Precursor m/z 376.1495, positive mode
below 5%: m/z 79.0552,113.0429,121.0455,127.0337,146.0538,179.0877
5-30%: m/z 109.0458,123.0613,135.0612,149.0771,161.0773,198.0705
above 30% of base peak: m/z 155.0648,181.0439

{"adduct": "[M+H]+", "candidate_formulas": "C10H24F2N7O2PS (+1.2 ppm), C19H22FN3O2S (+1.5 ppm), C17H24F2NO4P (+3.0 ppm), C16H21ClF3N5 (-4.1 ppm); 97 CHNOPSFCl formulas within 10 ppm", "formula": "C19H22FN3O2S", "fragments": "161.0773 C11H10F+, 149.0771 C10H10F+, 109.0458 C7H6F+", "diagnostic_ions": "109.0458 = fluorobenzyl", "smiles": "O=C(Nc1nc2c(s1)CCCC2)NC1(c2cccc(F)c2)CCOCC1", "instrument": "Bruker timsTOF Pro 2", "collision_energy": "40 eV", "ccs": "189.0"}
